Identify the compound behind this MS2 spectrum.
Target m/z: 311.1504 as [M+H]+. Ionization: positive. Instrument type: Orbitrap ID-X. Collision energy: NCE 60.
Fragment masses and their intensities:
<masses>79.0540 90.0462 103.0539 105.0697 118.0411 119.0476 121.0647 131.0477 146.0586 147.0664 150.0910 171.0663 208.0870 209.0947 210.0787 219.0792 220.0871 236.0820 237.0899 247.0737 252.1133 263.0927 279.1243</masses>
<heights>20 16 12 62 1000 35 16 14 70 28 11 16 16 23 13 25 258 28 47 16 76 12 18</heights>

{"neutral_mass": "310.1430", "precursor_ion": "C17H19N4O2+", "fragments": "146.0586 C7H6N4+, 118.0411 C8H6O+, 105.0697 C8H9+", "formula": "C17H18N4O2", "rdbe": "11", "groups": "methoxy; benzene ring; pyridine; pyrimidine", "smiles": "COc1ccccc1C(CNc1ncnc2cnccc12)OC"}
